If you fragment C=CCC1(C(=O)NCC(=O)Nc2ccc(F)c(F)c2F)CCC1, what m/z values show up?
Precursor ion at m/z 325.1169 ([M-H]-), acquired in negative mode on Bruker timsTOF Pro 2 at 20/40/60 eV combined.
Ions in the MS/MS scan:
(86.0043,11); (106.0104,17) (C6HFN-); (113.9993,3);
(126.0162,6) (C6H2F2N-); (134.0050,4) (C7HFNO-); (146.0226,82) (C6H3F3N-);
(150.0562,13) (C8H8NO2-); (154.0112,100) (C7H2F2NO-); (178.0873,15) (C10H12NO2-);
(277.0799,5) (C14H11F2N2O2-); (305.1111,27) (C16H15F2N2O2-); (325.1172,44) (C16H16F3N2O2-)
